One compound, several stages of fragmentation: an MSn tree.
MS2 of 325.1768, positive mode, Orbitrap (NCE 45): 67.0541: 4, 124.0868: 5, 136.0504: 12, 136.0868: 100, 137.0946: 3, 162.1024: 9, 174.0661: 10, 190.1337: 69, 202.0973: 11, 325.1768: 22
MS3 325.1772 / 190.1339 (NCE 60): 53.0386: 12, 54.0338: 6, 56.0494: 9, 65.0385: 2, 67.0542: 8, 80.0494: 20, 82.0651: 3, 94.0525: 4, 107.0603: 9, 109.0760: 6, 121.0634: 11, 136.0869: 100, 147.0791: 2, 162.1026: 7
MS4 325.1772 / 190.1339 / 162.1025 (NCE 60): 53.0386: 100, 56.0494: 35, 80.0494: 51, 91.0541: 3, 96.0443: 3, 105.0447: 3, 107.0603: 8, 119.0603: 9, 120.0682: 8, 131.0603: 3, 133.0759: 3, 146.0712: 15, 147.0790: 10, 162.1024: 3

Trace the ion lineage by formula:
C17H21N6O+, minus C6H5N3O gives C11H16N3+, minus C2H4 gives C9H12N3+
1. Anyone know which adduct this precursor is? [M+H]+
2. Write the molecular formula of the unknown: C17H20N6O
3. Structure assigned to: 3-[1-(6-ethylpyrimidin-4-yl)piperidin-4-yl]-1H,2H,3H-imidazo[4,5-b]pyridin-2-one
4. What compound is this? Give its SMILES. c1cnc2c(c1)[nH]c(=O)n2C1CCN(c2cc(CC)ncn2)CC1
